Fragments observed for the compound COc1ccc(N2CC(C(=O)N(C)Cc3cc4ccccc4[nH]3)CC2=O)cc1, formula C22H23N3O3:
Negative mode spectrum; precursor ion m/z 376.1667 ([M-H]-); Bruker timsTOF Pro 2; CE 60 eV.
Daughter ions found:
Tall (30-100%): 84.045 [C4H6NO-], 112.040 [C5H6NO2-] | Medium (5-30%): 82.029 [C4H4NO-], 107.037 [C6H5NO-], 116.050 [C8H6N-], 124.041 [C6H6NO2-], 129.058 [C9H7N-] | Short (0-5%): 159.088, 159.092 [C10H11N2-]
